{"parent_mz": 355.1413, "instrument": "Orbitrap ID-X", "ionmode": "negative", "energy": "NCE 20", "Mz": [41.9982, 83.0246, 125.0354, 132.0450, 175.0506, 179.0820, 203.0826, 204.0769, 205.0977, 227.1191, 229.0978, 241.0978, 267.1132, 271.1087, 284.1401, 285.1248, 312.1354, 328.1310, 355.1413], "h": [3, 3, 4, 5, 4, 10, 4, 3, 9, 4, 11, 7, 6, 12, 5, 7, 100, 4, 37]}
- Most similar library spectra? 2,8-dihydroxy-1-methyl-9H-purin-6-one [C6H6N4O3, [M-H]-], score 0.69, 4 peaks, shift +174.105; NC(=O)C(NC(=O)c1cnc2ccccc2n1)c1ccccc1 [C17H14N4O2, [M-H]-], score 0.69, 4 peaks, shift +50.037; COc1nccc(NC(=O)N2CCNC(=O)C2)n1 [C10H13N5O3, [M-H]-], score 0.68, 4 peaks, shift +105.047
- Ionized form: [M-H]-
- what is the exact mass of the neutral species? 356.1485
- Formula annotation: C18H20N4O4
- Double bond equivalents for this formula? 11
- Annotation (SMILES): C1(c2ocnc2C(N)=O)C2CC1N(C(=O)c1cc(C(C)C)[nH]c(=O)c1)C2
